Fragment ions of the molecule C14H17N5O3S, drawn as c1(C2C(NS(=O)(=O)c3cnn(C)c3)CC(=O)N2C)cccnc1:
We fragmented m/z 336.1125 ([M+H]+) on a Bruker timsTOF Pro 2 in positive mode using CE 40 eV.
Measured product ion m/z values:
- TALL (30-100%): 145.007, 175.087
- MEDIUM (5-30%): 91.055, 97.040, 117.058, 118.066, 119.061, 121.077, 133.076, 147.093, 160.064, 190.099
- SHORT (0-5%): 81.045, 92.051, 93.057, 131.061, 132.070, 159.056, 161.071
CCS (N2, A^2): 200.5
